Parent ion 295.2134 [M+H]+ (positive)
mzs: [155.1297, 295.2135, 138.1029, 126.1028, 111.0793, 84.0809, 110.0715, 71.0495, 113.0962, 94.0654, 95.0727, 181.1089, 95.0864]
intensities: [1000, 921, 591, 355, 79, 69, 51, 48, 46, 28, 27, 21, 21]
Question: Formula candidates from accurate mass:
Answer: C8H26N10S (-0.5 ppm), C15H26N4O2 (+1.9 ppm), C13H31N2O3P (-3.8 ppm); 9 CHNOPSFCl formulas within 10 ppm
Question: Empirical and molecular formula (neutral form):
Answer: C15H26N4O2
Question: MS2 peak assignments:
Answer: 155.1297 C7H15N4+; 138.1029 C7H12N3+; 126.1028 C6H12N3+; 111.0793 C7H11O+; 84.0809 C5H10N+
Question: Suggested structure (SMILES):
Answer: CCC1OCCCC1C(=O)NCc1nnc(C(C)C)n1C
Question: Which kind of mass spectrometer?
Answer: Bruker timsTOF Pro 2
Question: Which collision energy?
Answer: stepped 20/40/60 eV
Question: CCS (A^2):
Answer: 174.3
